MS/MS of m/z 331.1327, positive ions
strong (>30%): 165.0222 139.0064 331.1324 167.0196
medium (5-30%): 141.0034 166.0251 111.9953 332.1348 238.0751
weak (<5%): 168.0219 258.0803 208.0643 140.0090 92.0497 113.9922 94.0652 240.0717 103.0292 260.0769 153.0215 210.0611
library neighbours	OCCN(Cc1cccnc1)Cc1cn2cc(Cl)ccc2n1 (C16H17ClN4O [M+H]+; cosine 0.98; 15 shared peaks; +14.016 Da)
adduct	[M+H]+
candidate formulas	C17H19ClN4O (+2.1 ppm), C13H25Cl2FN2O2 (-6.9 ppm), C14H23ClN4OS (-8.1 ppm); 62 CHNOPSFCl formulas within 10 ppm
formula	C17H19ClN4O
precursor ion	C17H20ClN4O+
fragments	238.0751 C11H13ClN3O+; 208.0643 C10H11ClN3+; 165.0222 C8H6ClN2+
smiles	OCCCN(Cc1cccnc1)Cc1cn2cc(Cl)ccc2n1
instrument	Bruker timsTOF Pro 2
collision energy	stepped 20/40/60 eV
ccs	175.3
